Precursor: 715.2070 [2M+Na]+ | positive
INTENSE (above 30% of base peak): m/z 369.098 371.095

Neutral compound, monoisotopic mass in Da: 346.1084. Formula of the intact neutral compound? C18H19ClN2O3. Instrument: Bruker timsTOF Pro 2. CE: 20 eV. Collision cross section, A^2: 266.6.
